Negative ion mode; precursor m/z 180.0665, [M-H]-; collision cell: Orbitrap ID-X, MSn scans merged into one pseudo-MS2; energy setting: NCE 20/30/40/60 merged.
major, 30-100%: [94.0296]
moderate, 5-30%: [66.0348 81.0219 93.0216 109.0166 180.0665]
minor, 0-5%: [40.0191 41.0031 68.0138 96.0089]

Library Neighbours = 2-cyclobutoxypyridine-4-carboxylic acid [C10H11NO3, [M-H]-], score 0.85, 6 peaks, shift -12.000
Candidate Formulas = C7H13F2NS (+0.5 ppm), C9H11NO3 (-0.6 ppm), C4H12ClN5O (+4.1 ppm)
Formula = C9H11NO3
Smiles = CC(C)Oc1cncc(C(=O)O)c1
Name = 5-Isopropoxynicotinic acid
